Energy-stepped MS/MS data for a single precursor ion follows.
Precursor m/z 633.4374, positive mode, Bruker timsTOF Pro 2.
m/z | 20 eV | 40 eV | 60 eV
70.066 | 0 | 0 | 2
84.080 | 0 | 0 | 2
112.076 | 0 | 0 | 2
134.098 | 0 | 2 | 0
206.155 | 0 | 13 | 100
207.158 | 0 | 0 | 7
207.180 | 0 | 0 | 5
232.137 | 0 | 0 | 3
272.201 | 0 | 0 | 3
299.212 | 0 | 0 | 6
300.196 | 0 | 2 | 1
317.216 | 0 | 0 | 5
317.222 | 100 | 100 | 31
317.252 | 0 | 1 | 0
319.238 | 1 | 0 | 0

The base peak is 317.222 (C19H29N2O2+) when the collision energy is low and 206.155 (C13H20NO+) when it is high.
By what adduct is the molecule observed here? [2M+H]+. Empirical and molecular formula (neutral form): C19H28N2O2. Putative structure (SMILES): NC1CCCC1C(=O)N1CCC(OCCCc2ccccc2)C1.
